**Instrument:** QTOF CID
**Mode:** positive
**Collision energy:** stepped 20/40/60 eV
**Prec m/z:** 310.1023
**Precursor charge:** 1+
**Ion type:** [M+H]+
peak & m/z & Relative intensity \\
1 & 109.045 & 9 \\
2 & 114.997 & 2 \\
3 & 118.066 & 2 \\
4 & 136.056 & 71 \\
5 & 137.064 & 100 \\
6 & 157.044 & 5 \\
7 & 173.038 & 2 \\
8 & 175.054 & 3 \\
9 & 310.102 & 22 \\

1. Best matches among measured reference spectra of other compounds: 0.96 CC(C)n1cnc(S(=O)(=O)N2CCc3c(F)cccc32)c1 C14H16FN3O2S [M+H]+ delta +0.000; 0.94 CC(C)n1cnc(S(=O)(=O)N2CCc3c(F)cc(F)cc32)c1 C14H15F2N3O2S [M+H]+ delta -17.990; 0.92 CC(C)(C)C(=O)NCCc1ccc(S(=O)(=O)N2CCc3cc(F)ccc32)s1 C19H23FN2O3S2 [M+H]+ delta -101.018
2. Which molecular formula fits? C14H16FN3O2S
3. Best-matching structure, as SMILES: CC(C)n1cnc(S(=O)(=O)N2CCc3cccc(F)c32)c1
4. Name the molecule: 7-fluoro-1-{[1-(propan-2-yl)-1H-imidazol-4-yl]sulfonyl}-2,3-dihydro-1H-indole
